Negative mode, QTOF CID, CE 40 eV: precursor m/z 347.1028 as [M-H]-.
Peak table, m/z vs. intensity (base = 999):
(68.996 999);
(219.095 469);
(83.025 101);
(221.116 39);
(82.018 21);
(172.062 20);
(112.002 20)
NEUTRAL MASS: 348.1097
PRECURSOR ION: C15H15F4N2O3-
FRAGMENTS: 219.095 C9H13F2N2O2-; 68.996 CF3-
FORMULA: C15H16F4N2O3
RDBE: 7
GROUPS: amide, alcohol, benzene ring, piperidine, trifluoromethyl, aryl fluoride
SMILES: O=C(CO)N1CCC(c2ccc(F)cc2)C(NC(=O)C(F)(F)F)C1
